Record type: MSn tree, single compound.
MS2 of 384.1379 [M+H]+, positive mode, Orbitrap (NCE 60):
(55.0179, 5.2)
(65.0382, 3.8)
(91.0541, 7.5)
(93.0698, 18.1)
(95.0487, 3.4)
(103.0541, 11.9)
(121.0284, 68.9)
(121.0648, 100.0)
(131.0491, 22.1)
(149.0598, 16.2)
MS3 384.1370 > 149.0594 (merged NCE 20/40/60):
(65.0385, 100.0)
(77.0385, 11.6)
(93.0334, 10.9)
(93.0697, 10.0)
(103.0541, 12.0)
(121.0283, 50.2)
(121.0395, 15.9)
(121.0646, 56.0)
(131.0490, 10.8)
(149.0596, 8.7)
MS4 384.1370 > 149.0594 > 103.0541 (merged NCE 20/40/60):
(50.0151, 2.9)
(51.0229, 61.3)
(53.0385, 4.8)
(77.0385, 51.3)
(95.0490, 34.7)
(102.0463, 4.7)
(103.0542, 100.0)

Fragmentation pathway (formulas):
C20H22N3O3S+ -(C11H13N3OS)-> C9H9O2+ -(CH2O2)-> C8H7+
What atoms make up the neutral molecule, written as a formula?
C20H21N3O3S
Predicted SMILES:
CCOc1ccccc1C(=O)N1CCC(c2nnc(-c3ccsc3)o2)CC1
